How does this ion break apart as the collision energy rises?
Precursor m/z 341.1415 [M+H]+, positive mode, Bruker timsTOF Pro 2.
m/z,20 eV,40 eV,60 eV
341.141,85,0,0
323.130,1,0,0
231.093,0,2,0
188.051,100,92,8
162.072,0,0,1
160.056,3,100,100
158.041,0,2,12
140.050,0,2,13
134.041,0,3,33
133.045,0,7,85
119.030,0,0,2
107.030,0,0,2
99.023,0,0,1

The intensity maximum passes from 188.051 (C11H7FNO+) at low energy to 160.056 (C10H7FN+) at high energy.
For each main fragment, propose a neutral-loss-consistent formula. 188.051 C11H7FNO+, 160.056 C10H7FN+, 158.041 C10H5FN+. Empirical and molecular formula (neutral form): C18H17FN4O2. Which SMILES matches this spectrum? Cc1nc2cc(F)ccc2cc1C(=O)NC1CC(O)C1n1cccn1.
